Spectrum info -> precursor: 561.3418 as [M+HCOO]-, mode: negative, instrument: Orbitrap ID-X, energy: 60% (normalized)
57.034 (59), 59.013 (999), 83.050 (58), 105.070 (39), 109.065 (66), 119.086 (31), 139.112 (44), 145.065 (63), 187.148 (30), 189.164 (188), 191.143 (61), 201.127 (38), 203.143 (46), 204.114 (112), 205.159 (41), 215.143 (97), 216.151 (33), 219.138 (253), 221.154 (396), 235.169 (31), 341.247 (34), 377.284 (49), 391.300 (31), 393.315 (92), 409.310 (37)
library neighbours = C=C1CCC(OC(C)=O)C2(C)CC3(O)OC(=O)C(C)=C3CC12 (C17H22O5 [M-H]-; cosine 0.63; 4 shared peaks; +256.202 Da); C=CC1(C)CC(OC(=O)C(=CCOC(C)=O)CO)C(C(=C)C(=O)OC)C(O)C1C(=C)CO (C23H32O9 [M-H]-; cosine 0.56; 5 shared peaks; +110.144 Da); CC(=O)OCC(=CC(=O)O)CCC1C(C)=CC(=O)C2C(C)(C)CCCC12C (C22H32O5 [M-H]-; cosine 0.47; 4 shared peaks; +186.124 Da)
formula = C31H48O6
fragments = 393.315 C28H41O-; 221.154 C14H21O2-; 219.138 C14H19O2-; 215.143 C15H19O-; 204.114 C13H16O2-; 189.164 C14H21-; 109.065 C7H9O-; 59.013 C2H3O2-
diagnostic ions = 59.013 = acetate or sugar cross-ring ion
rdbe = 8
class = Steroids and steroid derivatives / Steroid esters
smiles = O=C(O)C(CCC=C(C)C)=C1C(OC(C)=O)CC2(C)C1CC(O)C1C3(C)CCC(O)C(C)C3CCC12C
name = fusidic acid
